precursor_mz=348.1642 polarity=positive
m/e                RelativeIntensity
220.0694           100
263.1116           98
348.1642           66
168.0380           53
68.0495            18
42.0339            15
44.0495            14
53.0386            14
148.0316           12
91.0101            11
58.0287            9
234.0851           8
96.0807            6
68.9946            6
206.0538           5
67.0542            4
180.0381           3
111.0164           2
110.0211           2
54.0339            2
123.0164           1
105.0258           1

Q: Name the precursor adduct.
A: [M+H]+
Q: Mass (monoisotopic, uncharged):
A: 347.1569
Q: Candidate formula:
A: C14H20F3N5O2
Q: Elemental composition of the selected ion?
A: C14H21F3N5O2+
Q: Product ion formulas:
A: 263.1116 C10H14F3N4O+, 220.0694 C8H9F3N3O+, 168.0380 C4H5F3N3O+, 148.0316 C4H4F2N3O+, 68.0495 C4H6N+, 53.0386 C4H5+, 44.0495 C2H6N+, 42.0339 C2H4N+
Q: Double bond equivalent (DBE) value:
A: 6
Q: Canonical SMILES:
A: Cn1c(C(F)(F)F)nn(C2CCN(CC(=O)NC3CC3)CC2)c1=O
Q: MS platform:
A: Orbitrap ID-X, MSn scans merged into one pseudo-MS2
Q: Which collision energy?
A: stepped or merged NCE 20/30/40/45/60
